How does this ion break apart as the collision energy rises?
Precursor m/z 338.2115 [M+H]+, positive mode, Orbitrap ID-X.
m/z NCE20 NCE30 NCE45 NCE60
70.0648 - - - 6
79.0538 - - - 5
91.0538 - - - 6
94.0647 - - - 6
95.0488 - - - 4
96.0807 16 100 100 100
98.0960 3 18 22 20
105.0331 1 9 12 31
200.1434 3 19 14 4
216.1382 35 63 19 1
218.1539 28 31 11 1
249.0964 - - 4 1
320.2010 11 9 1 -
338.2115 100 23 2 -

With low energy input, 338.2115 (C22H28NO2+) is the prominent product ion; with high energy input, 96.0807 (C6H10N+) is.
- Major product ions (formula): 320.2010 C22H26NO+, 218.1539 C14H20NO+, 216.1382 C14H18NO+, 200.1434 C14H18N+, 105.0331 C7H5O+, 98.0960 C6H12N+, 96.0807 C6H10N+
- Give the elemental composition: C22H27NO2
- Into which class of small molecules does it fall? Organic oxygen compounds > Organooxygen compounds > Carbonyl compounds
- Resolved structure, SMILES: CN1C(CC(=O)c2ccccc2)CCCC1CC(O)c1ccccc1
- Name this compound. lobeline
- Taxonomic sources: Lobelia inflata, Lobelia urens, among others
